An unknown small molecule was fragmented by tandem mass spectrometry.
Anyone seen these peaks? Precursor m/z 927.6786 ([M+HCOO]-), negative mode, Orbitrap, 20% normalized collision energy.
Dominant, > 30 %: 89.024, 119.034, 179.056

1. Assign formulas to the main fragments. 179.056 C6H11O6-; 119.034 C4H7O4-; 89.024 C3H5O3-
2. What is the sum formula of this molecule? C51H94O11
3. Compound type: Polyterpenoids
4. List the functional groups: alcohol; glycoside; prenyl
5. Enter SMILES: CC(C)=CCCC(C)(O)CCCC(C)(O)CCCC(C)(O)CCCC(C)(O)CCCC(C)(O)CCCC(C)=CCCC(C)=CCCC(C)=CCOC1OC(CO)C(O)C(O)C1O
